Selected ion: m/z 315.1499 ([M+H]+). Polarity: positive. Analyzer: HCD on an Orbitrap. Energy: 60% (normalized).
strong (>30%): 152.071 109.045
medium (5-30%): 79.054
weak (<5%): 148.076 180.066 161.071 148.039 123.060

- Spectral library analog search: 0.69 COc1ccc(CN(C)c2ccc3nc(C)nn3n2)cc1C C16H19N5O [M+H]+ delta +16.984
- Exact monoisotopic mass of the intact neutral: 314.1431
- Based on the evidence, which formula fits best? C18H19FN2O2
- Informative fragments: 109.045 = fluorobenzyl
- Unsaturation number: 10
- Proposed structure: CC(Cc1ccccc1F)NC(=O)c1cc2c(cn1)OCCC2
